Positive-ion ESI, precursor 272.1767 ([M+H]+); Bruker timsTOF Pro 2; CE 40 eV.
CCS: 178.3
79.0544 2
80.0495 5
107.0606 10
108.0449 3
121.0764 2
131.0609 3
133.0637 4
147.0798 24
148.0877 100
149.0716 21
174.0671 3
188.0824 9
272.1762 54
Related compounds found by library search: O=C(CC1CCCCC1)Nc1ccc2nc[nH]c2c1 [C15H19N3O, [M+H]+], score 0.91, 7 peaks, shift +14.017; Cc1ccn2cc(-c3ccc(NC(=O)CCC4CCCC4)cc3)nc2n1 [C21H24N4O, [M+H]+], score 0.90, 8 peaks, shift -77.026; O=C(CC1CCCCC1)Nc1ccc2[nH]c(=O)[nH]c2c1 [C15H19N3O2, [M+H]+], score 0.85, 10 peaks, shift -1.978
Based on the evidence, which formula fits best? C16H21N3O
Which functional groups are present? amide, benzene ring, imidazole
Structure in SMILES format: Cc1nc2cc(NC(=O)CCC3CCCC3)ccc2[nH]1
